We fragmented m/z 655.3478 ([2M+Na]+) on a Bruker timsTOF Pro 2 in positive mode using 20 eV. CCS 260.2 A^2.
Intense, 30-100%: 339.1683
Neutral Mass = 316.1787
Formula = C18H24N2O3
Fragments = 339.1683 C18H24N2NaO3+
